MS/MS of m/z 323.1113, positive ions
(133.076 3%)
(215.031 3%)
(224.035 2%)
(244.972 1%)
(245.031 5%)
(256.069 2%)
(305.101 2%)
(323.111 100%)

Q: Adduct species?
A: [M+H]+
Q: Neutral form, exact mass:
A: 322.1041
Q: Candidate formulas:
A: C15H13F3N4O (-0.4 ppm), C14H20F2O4S (-3.1 ppm), C10H11FN10O2 (-3.2 ppm); 34 CHNOPSFCl formulas within 5 ppm
Q: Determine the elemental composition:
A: C15H13F3N4O
Q: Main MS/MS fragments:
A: 133.076 C8H9N2+
Q: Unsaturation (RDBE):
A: 10
Q: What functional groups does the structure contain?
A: pyridine; pyrimidine; trifluoromethyl
Q: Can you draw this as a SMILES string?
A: O=c1[nH]c(C2CC2)nc2c1CN(c1ccc(C(F)(F)F)cn1)C2
Q: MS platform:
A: Orbitrap ID-X
Q: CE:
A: NCE 20%
